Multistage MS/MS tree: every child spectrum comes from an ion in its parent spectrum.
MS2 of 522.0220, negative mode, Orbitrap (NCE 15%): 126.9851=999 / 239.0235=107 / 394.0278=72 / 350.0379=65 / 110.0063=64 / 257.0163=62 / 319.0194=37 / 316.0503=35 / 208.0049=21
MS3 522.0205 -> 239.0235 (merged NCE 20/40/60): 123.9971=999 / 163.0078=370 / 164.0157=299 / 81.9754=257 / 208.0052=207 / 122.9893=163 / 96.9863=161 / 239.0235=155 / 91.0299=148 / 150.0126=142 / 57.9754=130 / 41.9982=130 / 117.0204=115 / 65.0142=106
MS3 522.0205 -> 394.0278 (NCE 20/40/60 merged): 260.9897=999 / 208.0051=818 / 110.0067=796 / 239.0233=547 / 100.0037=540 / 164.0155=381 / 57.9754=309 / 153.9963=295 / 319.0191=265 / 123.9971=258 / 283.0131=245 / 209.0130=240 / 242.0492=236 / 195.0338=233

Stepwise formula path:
C19H16N5O7S3- -(C5H4O2S)-> C14H12N5O5S2-
In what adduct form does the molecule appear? [M-H]-. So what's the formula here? C19H17N5O7S3. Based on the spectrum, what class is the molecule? Organoheterocyclic compounds > Lactams > Beta lactams. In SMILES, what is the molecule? CON=C(C(=O)NC1C(=O)N2C(C(=O)O)=C(CSC(=O)c3ccco3)CSC12)c1csc(N)n1. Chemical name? Ceftiofur.
